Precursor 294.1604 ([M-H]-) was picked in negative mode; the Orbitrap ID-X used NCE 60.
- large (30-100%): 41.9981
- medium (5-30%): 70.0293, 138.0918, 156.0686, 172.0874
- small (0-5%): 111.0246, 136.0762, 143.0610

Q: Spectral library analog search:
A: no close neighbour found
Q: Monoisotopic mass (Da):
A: 295.1685
Q: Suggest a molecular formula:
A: C18H21N3O
Q: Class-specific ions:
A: 41.9981 = cyanate
Q: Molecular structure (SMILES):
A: O=C(NCc1ccc(-c2cnc[nH]2)cc1)C1CC12CCCC2
